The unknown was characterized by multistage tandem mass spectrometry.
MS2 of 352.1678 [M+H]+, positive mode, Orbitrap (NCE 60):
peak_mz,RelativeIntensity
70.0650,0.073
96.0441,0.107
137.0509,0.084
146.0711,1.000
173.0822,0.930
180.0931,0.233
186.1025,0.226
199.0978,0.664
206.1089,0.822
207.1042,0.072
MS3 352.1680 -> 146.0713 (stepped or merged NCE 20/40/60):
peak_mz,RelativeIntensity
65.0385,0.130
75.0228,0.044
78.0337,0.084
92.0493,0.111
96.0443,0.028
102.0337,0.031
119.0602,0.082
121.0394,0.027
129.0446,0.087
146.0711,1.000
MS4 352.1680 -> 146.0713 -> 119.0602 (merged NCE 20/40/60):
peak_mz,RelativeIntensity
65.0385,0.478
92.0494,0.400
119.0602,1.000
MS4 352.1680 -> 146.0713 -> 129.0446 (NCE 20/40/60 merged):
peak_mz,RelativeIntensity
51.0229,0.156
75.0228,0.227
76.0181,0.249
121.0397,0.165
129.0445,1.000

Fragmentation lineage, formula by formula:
C18H19FN7+ -(C10H11FN4)-> C8H8N3+ -(CHN)-> C7H7N2+
C18H19FN7+ -(C10H11FN4)-> C8H8N3+ -(H3N)-> C8H5N2+
{"formula": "C18H18FN7", "smiles": "Fc1c(C2CC2)ncnc1N1CCN(c2ncnc3cnccc23)CC1"}
